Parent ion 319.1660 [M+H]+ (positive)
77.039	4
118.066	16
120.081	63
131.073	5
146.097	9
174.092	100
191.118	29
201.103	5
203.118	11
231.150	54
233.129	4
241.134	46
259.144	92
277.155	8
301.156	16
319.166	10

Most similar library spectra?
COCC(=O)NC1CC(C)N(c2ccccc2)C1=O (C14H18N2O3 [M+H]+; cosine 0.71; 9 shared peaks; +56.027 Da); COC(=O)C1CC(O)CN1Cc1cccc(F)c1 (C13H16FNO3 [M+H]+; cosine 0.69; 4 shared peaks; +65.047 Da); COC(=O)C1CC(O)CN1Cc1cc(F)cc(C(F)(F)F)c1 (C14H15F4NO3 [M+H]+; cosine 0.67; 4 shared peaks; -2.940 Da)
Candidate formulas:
C12H25F3N2O2S (-0.5 ppm), C17H22N2O4 (+2.4 ppm), C14H26ClF3O2 (+4.3 ppm), C7H21ClF2N10 (-6.3 ppm); 33 CHNOPSFCl formulas within 10 ppm
Which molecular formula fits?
C17H22N2O4
Fragmentation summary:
259.144 C15H19N2O2+; 174.092 C11H12NO+; 120.081 C8H10N+
Please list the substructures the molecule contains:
ester; amide; lactam; benzene ring
Any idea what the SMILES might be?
CC(=O)OC(C)(C)C(=O)NC1CC(C)N(c2ccccc2)C1=O
MS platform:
Bruker timsTOF Pro 2
CE:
stepped 20/40/60 eV
CCS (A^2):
173.4
